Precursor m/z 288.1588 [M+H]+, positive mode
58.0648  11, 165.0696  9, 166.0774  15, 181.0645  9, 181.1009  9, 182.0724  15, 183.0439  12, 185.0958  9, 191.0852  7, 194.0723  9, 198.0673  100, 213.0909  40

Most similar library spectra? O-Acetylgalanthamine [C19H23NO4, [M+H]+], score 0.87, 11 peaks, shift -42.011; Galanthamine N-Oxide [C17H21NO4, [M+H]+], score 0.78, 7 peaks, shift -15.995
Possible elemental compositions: C15H23F2NS (-1.4 ppm), C17H21NO3 (-2.2 ppm), C12H21F4NO2 (+2.4 ppm), C8H23FN5O3P (-2.5 ppm); 10 CHNOPSFCl formulas within 5 ppm
What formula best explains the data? C17H21NO3
Identify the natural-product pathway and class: Alkaloids; Tyrosine alkaloids
Which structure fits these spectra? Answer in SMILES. COc1ccc2c3c1OC1CC(O)C=CC31CCN(C)C2
Which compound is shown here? Epigalantamine
What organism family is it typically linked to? Amaryllidaceae
Instrument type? Orbitrap ID-X
Which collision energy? NCE 60
